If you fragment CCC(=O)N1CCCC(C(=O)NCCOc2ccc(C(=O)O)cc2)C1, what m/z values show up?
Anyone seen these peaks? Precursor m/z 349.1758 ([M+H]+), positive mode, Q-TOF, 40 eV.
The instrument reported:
+++ (30-100%): [84.0809 / 112.0761 / 138.0919 / 211.1449]
++ (5-30%): [100.0760 / 121.0293 / 140.1076 / 155.1189 / 168.1027 / 275.1406]
+ (0-5%): [182.0810 / 187.0879 / 193.1330 / 293.1508]
CCS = 177.6
